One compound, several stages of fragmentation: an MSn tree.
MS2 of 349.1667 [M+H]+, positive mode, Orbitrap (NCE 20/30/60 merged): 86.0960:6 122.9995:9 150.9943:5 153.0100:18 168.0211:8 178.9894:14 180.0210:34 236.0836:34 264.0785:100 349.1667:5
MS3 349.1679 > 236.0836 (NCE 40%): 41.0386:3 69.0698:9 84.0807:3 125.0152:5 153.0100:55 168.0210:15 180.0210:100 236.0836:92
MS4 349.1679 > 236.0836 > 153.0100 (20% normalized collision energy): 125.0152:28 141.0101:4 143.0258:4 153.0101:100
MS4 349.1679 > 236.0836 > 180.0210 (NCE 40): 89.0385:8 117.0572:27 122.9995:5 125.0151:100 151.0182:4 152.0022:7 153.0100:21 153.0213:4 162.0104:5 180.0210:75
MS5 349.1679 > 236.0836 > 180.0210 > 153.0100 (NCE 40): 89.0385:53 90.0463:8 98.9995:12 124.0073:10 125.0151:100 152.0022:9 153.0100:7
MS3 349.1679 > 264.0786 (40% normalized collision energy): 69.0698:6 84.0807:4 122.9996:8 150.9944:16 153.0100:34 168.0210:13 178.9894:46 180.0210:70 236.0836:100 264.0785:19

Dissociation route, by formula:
C19H26ClN2O2+ -(C6H11NO)-> C13H15ClNO+ -(C5H9N)-> C8H6ClO+
C19H26ClN2O2+ -(C6H11NO)-> C13H15ClNO+ -(C4H8)-> C9H7ClNO+ -(CHN)-> C8H6ClO+
C19H26ClN2O2+ -(C5H11N)-> C14H15ClNO2+
FORMULA: C19H25ClN2O2
NAME: 2-[2-chloro-6-(piperidine-1-carbonyl)phenyl]-1-(piperidin-1-yl)ethan-1-one
SMILES: O=C(Cc1c(Cl)cccc1C(=O)N1CCCCC1)N1CCCCC1
